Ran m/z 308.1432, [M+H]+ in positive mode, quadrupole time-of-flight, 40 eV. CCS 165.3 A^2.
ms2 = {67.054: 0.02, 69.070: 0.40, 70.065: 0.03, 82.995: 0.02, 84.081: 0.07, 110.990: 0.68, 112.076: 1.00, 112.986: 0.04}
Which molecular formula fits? C15H21N3O2S. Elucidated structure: O=C(c1cccs1)N1CCN(C(=O)N2CCCCC2)CC1.
